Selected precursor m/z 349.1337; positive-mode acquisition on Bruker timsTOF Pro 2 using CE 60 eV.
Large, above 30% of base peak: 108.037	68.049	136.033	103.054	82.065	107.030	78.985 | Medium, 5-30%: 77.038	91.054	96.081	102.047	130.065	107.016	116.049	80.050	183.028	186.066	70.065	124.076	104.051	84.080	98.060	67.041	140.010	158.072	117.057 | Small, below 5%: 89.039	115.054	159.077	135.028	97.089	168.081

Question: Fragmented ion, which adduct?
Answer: [M+H]+
Question: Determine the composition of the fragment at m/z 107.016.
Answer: C3H7O2S+
Question: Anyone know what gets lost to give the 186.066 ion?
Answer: C6H13NO2S
Question: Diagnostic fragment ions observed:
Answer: 77.038 = phenyl
Question: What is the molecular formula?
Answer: C16H20N4O3S
Question: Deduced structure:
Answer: C1CC1N(CCS(C)(=O)=O)C(=O)Cn1cc(-c2ccccc2)nn1
